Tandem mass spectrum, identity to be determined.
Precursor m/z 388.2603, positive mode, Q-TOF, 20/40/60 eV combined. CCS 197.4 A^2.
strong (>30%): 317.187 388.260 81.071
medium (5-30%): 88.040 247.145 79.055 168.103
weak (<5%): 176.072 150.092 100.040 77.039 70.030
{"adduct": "[M+H]+", "formula": "C22H33N3O3", "smiles": "C(NC(=O)N1CCOCC1C1CCC1)C(c1ccccc1OC)N1CCCC1"}
